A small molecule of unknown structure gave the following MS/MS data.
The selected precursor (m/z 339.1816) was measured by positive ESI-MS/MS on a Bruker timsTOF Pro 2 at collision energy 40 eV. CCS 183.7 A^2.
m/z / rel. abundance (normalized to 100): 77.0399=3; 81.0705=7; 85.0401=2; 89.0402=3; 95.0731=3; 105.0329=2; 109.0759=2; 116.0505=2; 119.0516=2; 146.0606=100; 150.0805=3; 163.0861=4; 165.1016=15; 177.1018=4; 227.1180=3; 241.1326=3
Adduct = [M+H]+
Neutral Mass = 338.1743
Fragments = 241.1326 C15H17N2O+; 177.1018 C10H13N2O+; 165.1016 C9H13N2O+; 163.0861 C9H11N2O+; 150.0805 C8H10N2O+; 146.0606 C9H8NO+; 89.0402 C7H5+; 81.0705 C6H9+
Formula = C19H22N4O2
Rdbe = 11
Groups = methoxy; tertiary amine; nitrile; benzene ring; piperidine
Smiles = COc1cc(CN2CCC3(CC2)CC3c2nnc(C)o2)ccc1C#N
